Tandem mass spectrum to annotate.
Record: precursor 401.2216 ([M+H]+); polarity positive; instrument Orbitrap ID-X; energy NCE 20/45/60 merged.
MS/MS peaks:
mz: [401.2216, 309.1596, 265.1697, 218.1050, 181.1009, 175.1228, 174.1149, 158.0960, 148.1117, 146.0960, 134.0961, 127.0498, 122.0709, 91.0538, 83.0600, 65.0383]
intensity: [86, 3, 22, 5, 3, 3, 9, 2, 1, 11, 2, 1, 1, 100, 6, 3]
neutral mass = 400.2151
precursor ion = C26H29N2O2+
fragments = 265.1697 C18H21N2+; 146.0960 C10H12N+; 91.0538 C7H7+
diagnostic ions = 91.0538 = benzyl/tropylium
formula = C26H28N2O2
rdbe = 14
groups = ester, tertiary amine, benzene ring, piperazine
smiles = O=C(OCc1ccccc1)C1CN(Cc2ccccc2)CCN1Cc1ccccc1
